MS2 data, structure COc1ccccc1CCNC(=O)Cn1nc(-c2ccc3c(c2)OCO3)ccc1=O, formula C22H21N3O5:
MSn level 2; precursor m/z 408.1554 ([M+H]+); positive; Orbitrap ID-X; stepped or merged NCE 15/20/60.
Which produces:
m/z | Relative | annotation
:--- | :--- | :---
135.080 | 7 | C9H11O+
143.060 | 3 | C9H7N2+
152.107 | 16 | C9H14NO+
155.060 | 5 | C10H7N2+
171.055 | 29 | C10H7N2O+
199.050 | 29 | C11H7N2O2+
201.055 | 7 | 
229.061 | 23 | C12H9N2O3+
257.056 | 100 | C13H9N2O4+
408.155 | 6 | C22H22N3O5+
